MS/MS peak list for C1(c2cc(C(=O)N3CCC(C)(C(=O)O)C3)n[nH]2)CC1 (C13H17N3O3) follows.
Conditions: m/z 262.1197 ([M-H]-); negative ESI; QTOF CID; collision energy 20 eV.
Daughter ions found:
      m/z     Abund
-------------------
 107.0609         6
 150.0673        24
 218.1295       100
 232.1092         5
 262.1195        97
CCS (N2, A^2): 165.5
